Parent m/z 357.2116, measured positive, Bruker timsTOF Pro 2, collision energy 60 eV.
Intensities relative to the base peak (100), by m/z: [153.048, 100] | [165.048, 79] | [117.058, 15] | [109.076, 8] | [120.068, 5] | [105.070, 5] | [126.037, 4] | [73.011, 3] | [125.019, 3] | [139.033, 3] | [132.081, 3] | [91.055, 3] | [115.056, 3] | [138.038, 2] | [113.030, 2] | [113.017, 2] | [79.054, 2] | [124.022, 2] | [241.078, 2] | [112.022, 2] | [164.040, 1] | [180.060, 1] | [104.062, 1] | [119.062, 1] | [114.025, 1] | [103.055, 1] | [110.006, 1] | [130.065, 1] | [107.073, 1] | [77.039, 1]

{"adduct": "[M+H]+", "formula": "C20H28N4S", "groups": "secondary amine, tertiary amine, benzene ring, imidazole, thiazole", "smiles": "CCN(CC)Cc1ccc(CNCc2c(C)nc3sc(C)cn23)cc1", "name": "({4-[(diethylamino)methyl]phenyl}methyl)({2,6-dimethylimidazo[2,1-b][1,3]thiazol-5-yl}methyl)amine"}
